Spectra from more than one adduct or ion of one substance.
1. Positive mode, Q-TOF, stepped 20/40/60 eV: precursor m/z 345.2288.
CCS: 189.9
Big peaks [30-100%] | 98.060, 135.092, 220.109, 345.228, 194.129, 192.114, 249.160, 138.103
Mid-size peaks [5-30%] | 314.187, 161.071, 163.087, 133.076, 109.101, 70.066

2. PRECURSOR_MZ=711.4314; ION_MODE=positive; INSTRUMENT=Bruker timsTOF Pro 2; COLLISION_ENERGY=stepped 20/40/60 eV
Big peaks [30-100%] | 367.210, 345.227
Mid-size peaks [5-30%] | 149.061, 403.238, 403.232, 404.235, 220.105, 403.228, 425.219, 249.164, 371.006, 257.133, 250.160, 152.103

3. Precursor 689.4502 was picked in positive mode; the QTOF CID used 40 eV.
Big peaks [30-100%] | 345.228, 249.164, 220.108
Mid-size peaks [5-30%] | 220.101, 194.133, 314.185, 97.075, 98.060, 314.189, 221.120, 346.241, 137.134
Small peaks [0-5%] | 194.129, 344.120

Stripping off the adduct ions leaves 344.2215 from 345.2288 as [M+H]+; 344.2211 from 711.4314 as [2M+Na]+; 344.2215 from 689.4502 as [2M+H]+.
Q: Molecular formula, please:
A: C19H28N4O2
Q: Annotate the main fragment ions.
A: from the [2M+Na]+ precursor, 367.210 C19H28N4NaO2+; 149.061 C9H9O2+
Q: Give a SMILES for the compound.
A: Cc1c(C2C(C(=O)NCCC3=CCCCC3)CC(=O)N2C)cnn1C
